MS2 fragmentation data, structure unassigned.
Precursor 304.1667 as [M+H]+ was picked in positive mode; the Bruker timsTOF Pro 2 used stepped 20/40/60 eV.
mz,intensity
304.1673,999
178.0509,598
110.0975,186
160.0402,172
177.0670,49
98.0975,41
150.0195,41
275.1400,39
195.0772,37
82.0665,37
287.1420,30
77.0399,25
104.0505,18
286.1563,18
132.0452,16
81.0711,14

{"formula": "C16H21N3O3", "groups": "amide; lactam; secondary amine; pyrrolidine; furan", "smiles": "C1CCC12NCCC2NC(=O)c1coc2c1C(=O)NCCC2"}
